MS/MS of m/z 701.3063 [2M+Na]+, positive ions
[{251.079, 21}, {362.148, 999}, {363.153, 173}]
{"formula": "C19H21N3O3", "fragments": "362.148 C19H21N3NaO3+", "smiles": "Cc1ccc(-c2nc(CCNC(=O)N(C)Cc3ccco3)co2)cc1", "instrument": "Bruker timsTOF Pro 2", "collision_energy": "40 eV", "ccs": "254.3"}
